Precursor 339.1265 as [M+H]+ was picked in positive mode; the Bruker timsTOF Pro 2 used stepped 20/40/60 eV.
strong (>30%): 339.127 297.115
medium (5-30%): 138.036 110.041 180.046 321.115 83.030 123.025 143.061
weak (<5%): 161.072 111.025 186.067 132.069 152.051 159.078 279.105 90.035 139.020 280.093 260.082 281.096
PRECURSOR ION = C18H16FN4O2+
FRAGMENTS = 321.115 C18H14FN4O+; 297.115 C16H14FN4O+; 186.067 C10H8N3O+; 180.046 C9H7FNO2+; 138.036 C7H5FNO+; 132.069 C8H8N2+; 123.025 C7H4FO+; 110.041 C6H5FN+
FORMULA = C18H15FN4O2
RDBE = 13
GROUPS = amide; benzene ring; imidazole; aryl fluoride
SMILES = CC(=O)Nc1ccc(F)c(C(=O)Nc2cccc(-c3ncc[nH]3)c2)c1
